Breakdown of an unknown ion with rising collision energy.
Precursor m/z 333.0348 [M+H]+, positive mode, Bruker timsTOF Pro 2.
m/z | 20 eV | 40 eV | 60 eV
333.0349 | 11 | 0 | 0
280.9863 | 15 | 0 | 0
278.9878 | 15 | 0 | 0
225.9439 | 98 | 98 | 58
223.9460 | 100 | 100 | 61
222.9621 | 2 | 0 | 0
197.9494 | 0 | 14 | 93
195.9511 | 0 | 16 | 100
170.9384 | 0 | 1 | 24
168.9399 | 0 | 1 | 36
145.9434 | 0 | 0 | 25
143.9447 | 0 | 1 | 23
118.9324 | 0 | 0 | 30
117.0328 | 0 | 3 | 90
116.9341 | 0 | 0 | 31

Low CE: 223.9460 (C7H3BrN3O+) most intense. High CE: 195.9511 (C6H3BrN3+) most intense.
Key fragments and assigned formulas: 278.9878 C10H8BrN4O+, 223.9460 C7H3BrN3O+, 195.9511 C6H3BrN3+, 117.0328 C8H5O+
Elemental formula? C14H13BrN4O
Tentative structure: C(C1CC1)N(CC#C)C(=O)c1cnn2cc(Br)cnc12
